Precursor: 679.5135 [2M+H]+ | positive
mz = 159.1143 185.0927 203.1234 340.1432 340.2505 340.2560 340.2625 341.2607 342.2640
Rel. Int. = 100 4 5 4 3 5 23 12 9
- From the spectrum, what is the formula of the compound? C18H33N3O3
- Tentative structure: N1(C(=O)NC2CCC(CC)(CC)CC2)CCN(C(=O)COC)CC1
- Which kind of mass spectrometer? Bruker timsTOF Pro 2
- Energy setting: 40 eV
